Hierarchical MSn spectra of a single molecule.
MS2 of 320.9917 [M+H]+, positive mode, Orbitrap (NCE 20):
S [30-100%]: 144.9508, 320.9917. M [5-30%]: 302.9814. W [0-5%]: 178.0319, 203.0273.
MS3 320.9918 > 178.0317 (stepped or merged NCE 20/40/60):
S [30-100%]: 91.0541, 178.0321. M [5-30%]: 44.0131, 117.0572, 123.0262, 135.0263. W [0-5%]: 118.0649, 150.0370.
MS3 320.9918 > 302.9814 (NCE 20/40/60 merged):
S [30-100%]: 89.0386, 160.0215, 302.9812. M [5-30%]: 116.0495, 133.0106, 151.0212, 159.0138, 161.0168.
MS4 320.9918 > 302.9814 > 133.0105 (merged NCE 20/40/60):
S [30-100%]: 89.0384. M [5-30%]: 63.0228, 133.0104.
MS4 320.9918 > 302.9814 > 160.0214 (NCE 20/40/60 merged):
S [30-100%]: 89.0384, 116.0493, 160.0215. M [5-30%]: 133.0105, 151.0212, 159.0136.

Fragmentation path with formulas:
C14H10ClN2OS2+ -(H2O)-> C14H8ClN2S2+ -(C5H2ClNS)-> C9H6NS+
Question: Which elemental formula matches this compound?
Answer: C14H9ClN2OS2
Question: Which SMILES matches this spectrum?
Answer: O=C(Nc1nc(-c2ccccc2)cs1)c1ccc(Cl)s1
Question: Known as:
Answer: 5-chloro-N-(4-phenyl-1,3-thiazol-2-yl)thiophene-2-carboxamide
